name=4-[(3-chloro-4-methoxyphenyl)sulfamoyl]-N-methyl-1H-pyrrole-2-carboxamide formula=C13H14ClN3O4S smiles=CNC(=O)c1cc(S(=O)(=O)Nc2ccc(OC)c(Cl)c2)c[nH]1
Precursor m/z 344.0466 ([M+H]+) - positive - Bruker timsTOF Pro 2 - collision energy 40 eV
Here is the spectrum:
156.022 100.0
124.063 52.4
142.006 46.0
106.029 44.2
94.029 21.5
80.013 12.9
93.021 9.2
78.034 4.9
67.042 3.7
139.049 2.8
114.011 2.7
121.041 2.6
122.060 2.4
Collision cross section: 177.4
